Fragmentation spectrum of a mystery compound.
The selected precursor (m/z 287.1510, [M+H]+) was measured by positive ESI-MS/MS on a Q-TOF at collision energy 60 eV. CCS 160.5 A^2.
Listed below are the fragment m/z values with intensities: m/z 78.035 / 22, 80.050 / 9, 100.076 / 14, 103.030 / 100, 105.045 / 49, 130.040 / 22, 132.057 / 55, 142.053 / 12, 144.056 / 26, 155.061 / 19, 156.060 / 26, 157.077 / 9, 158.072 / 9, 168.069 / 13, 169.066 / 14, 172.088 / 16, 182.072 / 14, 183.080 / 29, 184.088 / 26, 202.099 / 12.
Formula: C15H18N4O2
Smiles: CC(=O)N1CCOC2CCN(c3ncccc3C#N)CC21
Name: 2-{4-acetyl-octahydro-2H-pyrido[4,3-b][1,4]oxazin-6-yl}pyridine-3-carbonitrile
